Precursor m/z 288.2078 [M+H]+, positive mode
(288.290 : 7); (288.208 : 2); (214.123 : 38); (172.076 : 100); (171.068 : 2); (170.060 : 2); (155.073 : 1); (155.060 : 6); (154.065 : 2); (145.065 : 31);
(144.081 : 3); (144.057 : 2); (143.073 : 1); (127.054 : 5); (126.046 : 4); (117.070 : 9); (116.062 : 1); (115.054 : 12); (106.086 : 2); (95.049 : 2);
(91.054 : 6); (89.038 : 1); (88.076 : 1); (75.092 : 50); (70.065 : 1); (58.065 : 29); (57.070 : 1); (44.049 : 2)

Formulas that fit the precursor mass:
C14H26FN3O2 (-1.3 ppm), C17H25N3O (+2.7 ppm), C15H30NO2P (-3.1 ppm), C16H30ClNO (-3.7 ppm), C7H23F2N9O (+4.0 ppm)
Determine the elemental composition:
C17H25N3O
What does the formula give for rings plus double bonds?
7
Based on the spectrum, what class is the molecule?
Substituted pyrroles
Resolved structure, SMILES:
CC(C)Oc1ccc(-c2c[nH]cc2CN(C)CCN)cc1
Instrument:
Orbitrap ID-X, MSn scans merged into one pseudo-MS2
Which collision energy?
merged NCE 20/30/40/60
